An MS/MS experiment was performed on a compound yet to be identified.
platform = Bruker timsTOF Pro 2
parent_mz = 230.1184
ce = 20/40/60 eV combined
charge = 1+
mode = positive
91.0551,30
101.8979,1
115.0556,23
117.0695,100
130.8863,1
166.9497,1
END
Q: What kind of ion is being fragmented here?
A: [M+H-CH3OH]+
Q: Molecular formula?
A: C15H19NO3
Q: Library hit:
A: methyl 2-[1-(2,3-dihydro-1H-inden-1-yl)-N-methylformamido]propanoate
Q: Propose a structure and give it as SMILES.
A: COC(=O)C(C)N(C)C(=O)C1CCc2ccccc21
